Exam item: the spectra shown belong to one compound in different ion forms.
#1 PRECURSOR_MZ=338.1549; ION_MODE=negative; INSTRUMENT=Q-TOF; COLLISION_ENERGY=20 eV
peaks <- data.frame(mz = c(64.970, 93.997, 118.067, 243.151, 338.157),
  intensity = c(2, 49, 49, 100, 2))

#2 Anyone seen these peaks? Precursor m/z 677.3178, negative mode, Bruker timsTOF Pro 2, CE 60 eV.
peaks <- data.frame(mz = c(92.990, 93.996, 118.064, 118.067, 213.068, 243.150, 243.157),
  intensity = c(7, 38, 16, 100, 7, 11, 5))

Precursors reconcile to 339.1622 from 338.1549 as [M-H]-, 339.1625 from 677.3178 as [2M-H]-.
- Proposed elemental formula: C16H25N3O3S
- Major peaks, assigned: from the [2M-H]- precursor, 118.067 C8H8N-; 93.996 CH4NO2S-; 92.990 CH3NO2S-
- Candidate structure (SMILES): c1(CNC(=O)NC2CCCCC2)ccc(CS(=O)(=O)NC)cc1
